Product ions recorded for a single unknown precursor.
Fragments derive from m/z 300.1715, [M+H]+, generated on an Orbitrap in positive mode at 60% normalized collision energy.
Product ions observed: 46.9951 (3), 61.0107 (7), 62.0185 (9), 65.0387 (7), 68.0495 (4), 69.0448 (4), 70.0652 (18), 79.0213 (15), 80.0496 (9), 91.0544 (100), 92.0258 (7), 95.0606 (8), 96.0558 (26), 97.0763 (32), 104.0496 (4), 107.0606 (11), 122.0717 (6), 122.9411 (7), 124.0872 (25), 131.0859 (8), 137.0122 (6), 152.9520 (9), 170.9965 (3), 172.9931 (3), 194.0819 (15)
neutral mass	299.1634
precursor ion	C17H22N3O2+
fragments	124.0872 C6H10N3+, 97.0763 C5H9N2+, 96.0558 C4H6N3+, 91.0544 C7H7+, 70.0652 C4H8N+
diagnostic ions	91.0544 = benzyl/tropylium
formula	C17H21N3O2
rdbe	9
groups	amide; alcohol; benzene ring; pyrazole
smiles	CC(O)(CCc1ccccc1)C(=O)N1CCCc2[nH]ncc21
